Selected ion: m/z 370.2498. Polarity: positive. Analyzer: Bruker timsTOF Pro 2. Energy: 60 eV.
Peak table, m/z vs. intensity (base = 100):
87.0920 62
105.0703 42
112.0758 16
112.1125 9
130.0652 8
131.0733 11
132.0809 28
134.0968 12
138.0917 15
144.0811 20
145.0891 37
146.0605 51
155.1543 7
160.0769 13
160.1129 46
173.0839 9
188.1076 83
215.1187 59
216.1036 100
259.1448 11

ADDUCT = [M+H]+
NEUTRAL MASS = 369.2416
PRECURSOR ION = C22H32N3O2+
FORMULA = C22H31N3O2
SMILES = Cc1cc(C)cc(N2CCC(C(=O)N3CCN(C4CCCC4)CC3)C2=O)c1
